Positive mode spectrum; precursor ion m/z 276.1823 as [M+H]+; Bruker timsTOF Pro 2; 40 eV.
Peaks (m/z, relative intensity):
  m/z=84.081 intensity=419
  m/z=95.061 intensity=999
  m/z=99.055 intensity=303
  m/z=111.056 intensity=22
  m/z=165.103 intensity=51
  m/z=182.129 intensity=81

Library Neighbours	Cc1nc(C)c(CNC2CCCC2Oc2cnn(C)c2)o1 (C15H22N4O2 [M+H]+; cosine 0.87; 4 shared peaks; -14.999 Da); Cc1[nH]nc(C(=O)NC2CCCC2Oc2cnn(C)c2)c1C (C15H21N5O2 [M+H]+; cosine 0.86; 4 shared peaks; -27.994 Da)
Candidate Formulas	C14H21N5O (+1.5 ppm), C11H22FN5O2 (-2.7 ppm), C12H26N3O2P (-4.5 ppm); 7 CHNOPSFCl formulas within 10 ppm
Formula	C14H21N5O
Smiles	Cc1n[nH]cc1CNC1CCCC1Oc1cnn(C)c1
